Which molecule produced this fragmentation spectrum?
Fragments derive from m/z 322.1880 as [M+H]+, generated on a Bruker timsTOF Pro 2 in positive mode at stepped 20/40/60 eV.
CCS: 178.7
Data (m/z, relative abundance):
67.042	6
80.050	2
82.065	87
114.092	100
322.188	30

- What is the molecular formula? C15H23N5O3
- Connectivity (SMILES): COC1CC(C(=O)N2CCN(c3cnn(C)c3)C(=O)C2)N(C)C1
